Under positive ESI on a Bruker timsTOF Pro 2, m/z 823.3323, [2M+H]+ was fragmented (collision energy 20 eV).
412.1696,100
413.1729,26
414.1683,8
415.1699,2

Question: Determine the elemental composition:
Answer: C22H25N3O3S
